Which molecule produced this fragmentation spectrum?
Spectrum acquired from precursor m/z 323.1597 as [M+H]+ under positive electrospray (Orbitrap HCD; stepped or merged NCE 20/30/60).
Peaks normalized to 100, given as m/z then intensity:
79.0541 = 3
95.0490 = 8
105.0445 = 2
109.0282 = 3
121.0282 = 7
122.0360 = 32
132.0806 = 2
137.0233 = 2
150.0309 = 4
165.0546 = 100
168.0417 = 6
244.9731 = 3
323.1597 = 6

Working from [M+H]+: M = 323.1597 - 1.0073 = 322.1524 Da.
Q: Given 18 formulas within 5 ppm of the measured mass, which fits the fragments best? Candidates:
C14H24F2N2O2S -0.7 ppm, 88%
C16H22N2O5 -1.4 ppm, 98%
C10H23N6O4P +1.8 ppm, 30%
C9H19FN8O4 +3.4 ppm, 32%
C7H21F3N8OS +4.1 ppm, 63%
Given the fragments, C16H22N2O5 is the most plausible formula (-1.4 ppm; RDBE 7).
Observed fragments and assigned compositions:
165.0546 C9H9O3+, loss of C7H14N2O2
150.0309 C8H6O3+, loss of C8H17N2O2
122.0360 C7H6O2+, loss of C9H17N2O3
121.0282 C7H5O2+, loss of C9H18N2O3
109.0282 C6H5O2+, loss of C10H18N2O3
95.0490 C6H7O+, loss of C10H16N2O4
79.0541 C6H7+, loss of C10H16N2O5
Each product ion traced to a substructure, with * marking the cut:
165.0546 *C(=O)c1cccc(OC)c1OC
In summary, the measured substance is COc1cccc(C(=O)N2CCN(C(C)C(=O)O)CC2)c1OC, of composition C16H22N2O5.
